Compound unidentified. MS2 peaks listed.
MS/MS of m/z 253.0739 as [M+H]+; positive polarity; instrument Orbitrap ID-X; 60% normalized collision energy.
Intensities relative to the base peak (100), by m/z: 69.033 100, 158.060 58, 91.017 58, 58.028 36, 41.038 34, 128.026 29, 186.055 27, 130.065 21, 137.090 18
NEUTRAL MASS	252.0666
PRECURSOR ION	C12H14ClN2O2+
FRAGMENTS	186.055 C11H8NO2+; 158.060 C10H8NO+; 130.065 C9H8N+; 128.026 C6H7ClN+; 69.033 C4H5O+; 58.028 C2H4NO+; 41.038 C3H5+
FORMULA	C12H13ClN2O2
RDBE	7
GROUPS	amide, benzene ring, aryl chloride
SMILES	CNC(=O)c1ccc(Cl)c(NC(=O)C2CC2)c1
